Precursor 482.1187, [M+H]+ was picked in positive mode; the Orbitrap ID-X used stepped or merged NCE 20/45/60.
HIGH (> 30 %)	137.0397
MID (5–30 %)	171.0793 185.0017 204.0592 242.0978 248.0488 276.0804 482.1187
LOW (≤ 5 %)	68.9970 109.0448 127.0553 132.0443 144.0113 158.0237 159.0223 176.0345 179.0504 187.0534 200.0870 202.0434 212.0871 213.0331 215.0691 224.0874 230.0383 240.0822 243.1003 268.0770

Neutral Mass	481.1108
Precursor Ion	C24H21FN3O5S+
Fragments	276.0804 C13H14N3O2S+; 248.0488 C11H10N3O2S+; 242.0978 C15H13FNO+; 204.0592 C10H10N3S+; 187.0534 C7H11N2O2S+; 185.0017 C6H5N2O3S+; 137.0397 C8H6FO+; 109.0448 C7H6F+
Diagnostic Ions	109.0448 = fluorobenzyl
Formula	C24H20FN3O5S
Rdbe	16
Groups	ester; lactam; ketone; benzene ring; pyridine; thiazole; aryl fluoride
Smiles	CCOC(=O)c1sc(N2C(=O)C(=O)C(=C(O)c3ccc(C)c(F)c3)C2c2cccnc2)nc1C
